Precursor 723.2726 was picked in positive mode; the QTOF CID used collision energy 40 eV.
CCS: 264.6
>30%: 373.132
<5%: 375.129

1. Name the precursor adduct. [2M+Na]+
2. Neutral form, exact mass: 350.1413
3. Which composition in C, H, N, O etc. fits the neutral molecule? C16H22N4O3S
